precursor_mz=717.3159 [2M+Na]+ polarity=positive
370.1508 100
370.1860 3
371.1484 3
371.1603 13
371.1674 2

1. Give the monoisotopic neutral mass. 347.1634
2. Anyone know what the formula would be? C21H21N3O2
3. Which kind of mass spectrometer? Bruker timsTOF Pro 2
4. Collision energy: 40 eV
5. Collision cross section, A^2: 263.6
